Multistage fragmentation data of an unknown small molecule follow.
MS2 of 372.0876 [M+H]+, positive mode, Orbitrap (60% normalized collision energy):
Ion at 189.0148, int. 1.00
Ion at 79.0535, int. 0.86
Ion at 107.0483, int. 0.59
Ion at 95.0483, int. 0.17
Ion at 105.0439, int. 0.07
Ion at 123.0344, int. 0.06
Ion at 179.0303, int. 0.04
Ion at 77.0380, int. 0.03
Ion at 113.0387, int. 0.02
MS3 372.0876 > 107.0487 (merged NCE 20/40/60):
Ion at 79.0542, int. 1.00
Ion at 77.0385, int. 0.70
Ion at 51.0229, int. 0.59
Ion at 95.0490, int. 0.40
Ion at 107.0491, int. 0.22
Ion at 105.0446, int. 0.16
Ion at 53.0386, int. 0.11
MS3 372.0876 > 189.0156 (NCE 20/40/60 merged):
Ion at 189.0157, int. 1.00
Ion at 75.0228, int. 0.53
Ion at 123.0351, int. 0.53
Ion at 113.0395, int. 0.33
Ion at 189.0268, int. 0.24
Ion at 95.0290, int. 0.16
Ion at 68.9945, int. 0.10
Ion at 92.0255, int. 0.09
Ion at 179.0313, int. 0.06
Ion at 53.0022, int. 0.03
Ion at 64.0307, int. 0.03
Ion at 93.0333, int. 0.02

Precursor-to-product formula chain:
C17H17F3NO3S+ -(C10H10F3NO2S)-> C7H7O+
C17H17F3NO3S+ -(C9H13NOS)-> C8H4F3O2+
formula	C17H16F3NO3S
smiles	c1ccc(OC(F)(F)F)cc1C(=O)N1CCSC(c2ccco2)CC1
